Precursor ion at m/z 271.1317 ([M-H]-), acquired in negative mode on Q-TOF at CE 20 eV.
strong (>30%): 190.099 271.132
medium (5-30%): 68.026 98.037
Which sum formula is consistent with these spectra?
C13H16N6O
Annotate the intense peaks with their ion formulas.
190.099 C10H12N3O-, 68.026 C2H2N3-
Structure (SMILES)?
O=C(NCc1c[nH]nn1)c1cccnc1N1CCCC1
